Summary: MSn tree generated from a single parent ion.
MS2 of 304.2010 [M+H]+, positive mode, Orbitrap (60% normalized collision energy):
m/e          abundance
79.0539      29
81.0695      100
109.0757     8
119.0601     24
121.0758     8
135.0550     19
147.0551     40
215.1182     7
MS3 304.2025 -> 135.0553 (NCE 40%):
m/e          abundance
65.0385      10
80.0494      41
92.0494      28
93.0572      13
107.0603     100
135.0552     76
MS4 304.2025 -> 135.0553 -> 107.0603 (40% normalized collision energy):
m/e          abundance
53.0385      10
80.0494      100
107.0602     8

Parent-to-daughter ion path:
C17H26N3O2+ -(C10H19NO)-> C7H7N2O+ -(CO)-> C6H7N2+
1. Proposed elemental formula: C17H25N3O2
2. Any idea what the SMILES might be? C1CC2CC1CN2c1ccccc1NC(=O)NCCC(C)O
